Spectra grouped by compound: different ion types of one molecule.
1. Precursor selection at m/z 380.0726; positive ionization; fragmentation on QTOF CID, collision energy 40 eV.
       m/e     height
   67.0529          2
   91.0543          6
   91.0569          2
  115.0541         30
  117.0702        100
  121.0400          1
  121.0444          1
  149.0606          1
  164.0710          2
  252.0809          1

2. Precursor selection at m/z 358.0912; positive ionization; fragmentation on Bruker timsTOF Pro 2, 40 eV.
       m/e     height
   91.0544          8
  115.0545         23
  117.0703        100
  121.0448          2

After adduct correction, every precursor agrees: 357.0834 from 380.0726 as [M+Na]+, 357.0839 from 358.0912 as [M+H]+.
formula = C19H16FNO3S
fragments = from the [M+Na]+ precursor, 117.0702 C9H9+; 115.0541 C9H7+; 91.0543 C7H7+
smiles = O=S(=O)(CC=Cc1ccccc1)Cc1coc(-c2ccc(F)cc2)n1
name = 2-(4-fluorophenyl)-4-[(3-phenylprop-2-ene-1-sulfonyl)methyl]-1,3-oxazole
